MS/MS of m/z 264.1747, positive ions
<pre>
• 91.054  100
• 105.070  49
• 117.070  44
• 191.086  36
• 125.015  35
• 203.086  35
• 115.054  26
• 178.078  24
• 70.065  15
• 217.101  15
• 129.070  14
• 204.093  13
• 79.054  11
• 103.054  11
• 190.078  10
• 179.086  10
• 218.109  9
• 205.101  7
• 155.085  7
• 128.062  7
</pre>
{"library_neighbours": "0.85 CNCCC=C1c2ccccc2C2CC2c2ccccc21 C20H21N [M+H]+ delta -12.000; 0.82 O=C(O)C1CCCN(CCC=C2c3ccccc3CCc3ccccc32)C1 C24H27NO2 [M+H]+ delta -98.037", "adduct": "[M+H]+", "formula": "C19H21N", "fragments": "117.070 C9H9+, 105.070 C8H9+, 91.054 C7H7+", "groups": "secondary amine, benzene ring", "smiles": "CNCCC=C1c2ccccc2CCc2ccccc21", "name": "nortriptyline", "instrument": "Orbitrap ID-X", "collision_energy": "NCE 60%"}
